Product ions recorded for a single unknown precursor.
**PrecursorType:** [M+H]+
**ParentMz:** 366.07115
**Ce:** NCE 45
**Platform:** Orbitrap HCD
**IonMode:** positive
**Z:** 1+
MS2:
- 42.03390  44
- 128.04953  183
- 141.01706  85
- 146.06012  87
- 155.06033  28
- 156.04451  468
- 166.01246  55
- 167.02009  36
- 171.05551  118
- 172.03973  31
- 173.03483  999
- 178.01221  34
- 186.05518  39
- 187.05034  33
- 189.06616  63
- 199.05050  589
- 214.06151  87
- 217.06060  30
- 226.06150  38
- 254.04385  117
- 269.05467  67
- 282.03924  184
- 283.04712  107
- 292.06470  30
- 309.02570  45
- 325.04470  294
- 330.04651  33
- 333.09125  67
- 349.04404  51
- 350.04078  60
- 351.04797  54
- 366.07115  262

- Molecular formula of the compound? C19H12FN3O2S
- What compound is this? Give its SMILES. CC1=NN=C(c2cc3c(F)cccc3s2)c2cc3oc(=O)[nH]c3cc2C1
- Known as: Afizagabar
